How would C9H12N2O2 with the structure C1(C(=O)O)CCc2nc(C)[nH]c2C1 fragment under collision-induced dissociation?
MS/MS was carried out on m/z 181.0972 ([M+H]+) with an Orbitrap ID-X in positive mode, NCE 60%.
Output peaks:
41.0385  40 C3H5+
42.0337  76
65.0383  39 C5H5+
67.0539  640 C5H7+
68.0492  130
77.0382  88
79.0539  108
80.0493  34 C5H6N+
81.0447  30 C4H5N2+
94.0648  652 C6H8N+
95.0489  106
95.0726  106
109.0757  999 C6H9N2+
112.0753  23
118.0649  26 C8H8N+
121.0398  24 C6H5N2O+
133.0757  56 C8H9N2+
135.0914  321 C8H11N2+
181.0971  31 C9H13N2O2+
